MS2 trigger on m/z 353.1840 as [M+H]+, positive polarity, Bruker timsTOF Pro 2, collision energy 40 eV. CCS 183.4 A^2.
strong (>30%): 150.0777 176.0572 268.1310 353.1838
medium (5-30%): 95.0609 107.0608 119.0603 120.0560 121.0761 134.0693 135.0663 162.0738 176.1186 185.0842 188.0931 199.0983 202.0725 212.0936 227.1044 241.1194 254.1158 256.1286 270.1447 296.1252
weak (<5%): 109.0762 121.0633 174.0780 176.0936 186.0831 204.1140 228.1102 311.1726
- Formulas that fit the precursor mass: C17H20N8O (+2.0 ppm), C18H28ClF3O (-3.8 ppm), C14H30ClN4O2P (-7.9 ppm); 46 CHNOPSFCl formulas within 10 ppm
- State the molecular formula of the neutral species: C17H20N8O
- Determine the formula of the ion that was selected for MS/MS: C17H21N8O+
- Main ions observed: 268.1310 C13H14N7+; 254.1158 C12H12N7+; 202.0725 C9H8N5O+; 150.0777 C6H8N5+; 135.0663 C6H7N4+
- What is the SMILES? Cc1nnc2ccc(NC3CC(=O)N(C4CC4)C3c3ccnn3C)nn12
